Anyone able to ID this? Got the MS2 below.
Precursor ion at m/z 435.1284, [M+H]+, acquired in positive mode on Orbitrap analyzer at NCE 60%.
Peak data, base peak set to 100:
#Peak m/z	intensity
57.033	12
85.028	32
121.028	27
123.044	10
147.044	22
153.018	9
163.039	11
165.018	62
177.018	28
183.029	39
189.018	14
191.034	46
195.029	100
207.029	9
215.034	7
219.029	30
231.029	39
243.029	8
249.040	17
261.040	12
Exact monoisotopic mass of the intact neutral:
434.1213
Formula, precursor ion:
C21H23O10+
Main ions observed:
231.029 C12H7O5+; 219.029 C11H7O5+; 195.029 C9H7O5+; 191.034 C10H7O4+; 183.029 C8H7O5+; 177.018 C9H5O4+; 165.018 C8H5O4+; 85.028 C4H5O2+
Formula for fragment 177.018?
C9H5O4+
Product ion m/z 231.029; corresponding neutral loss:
C9H16O5
What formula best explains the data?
C21H22O10
Ring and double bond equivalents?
11
Class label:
Flavonoid glycosides
Substructures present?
ketone, phenol, alcohol, benzene ring
SMILES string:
O=C1CC(c2ccc(O)cc2)Oc2cc(O)c(C3OC(CO)C(O)C(O)C3O)c(O)c21
What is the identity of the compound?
Naringenin-6-C-glucoside
